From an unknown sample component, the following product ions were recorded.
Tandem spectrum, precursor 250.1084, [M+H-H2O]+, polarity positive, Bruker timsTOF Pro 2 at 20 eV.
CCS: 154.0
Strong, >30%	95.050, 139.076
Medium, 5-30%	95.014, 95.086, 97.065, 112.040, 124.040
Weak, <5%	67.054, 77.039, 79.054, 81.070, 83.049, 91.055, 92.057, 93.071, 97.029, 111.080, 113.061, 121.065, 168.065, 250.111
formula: C13H17NO5
smiles: O=C(NCC(C(=O)O)C1CCOCC1)c1ccco1
